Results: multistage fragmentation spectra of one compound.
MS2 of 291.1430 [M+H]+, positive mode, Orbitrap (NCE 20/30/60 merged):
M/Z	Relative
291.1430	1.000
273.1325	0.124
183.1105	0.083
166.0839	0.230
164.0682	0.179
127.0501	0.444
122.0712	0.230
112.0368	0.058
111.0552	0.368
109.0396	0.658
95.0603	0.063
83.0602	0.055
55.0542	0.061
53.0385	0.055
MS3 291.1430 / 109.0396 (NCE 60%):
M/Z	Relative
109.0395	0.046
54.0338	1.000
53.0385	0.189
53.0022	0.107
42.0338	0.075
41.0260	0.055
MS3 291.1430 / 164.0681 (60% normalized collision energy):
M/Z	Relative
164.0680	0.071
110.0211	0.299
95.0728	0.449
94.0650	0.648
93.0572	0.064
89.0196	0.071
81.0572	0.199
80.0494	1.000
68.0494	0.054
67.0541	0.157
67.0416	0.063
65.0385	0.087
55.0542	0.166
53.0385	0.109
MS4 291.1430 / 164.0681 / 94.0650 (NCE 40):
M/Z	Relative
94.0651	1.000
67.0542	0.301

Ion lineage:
C12H18F3N4O+, minus C7H13F3N2 gives C5H5N2O+
C12H18F3N4O+, minus C5H9N3O gives C7H9F3N+, minus CHF3 gives C6H8N+
Q: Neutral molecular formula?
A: C12H17F3N4O
Q: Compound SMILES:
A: Cc1cc(C(=O)NCC2CCN(CC(F)(F)F)C2)n[nH]1
